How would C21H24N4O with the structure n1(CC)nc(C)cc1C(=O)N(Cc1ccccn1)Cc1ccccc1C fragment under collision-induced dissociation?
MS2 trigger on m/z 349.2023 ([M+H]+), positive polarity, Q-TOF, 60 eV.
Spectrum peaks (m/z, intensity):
Major (30-100%): 105.0704
Moderate (5-30%): 77.0387 / 79.0544 / 103.0547 / 109.0402
Minor (0-5%): 92.0500 / 137.0717 / 171.0679
CCS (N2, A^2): 181.6
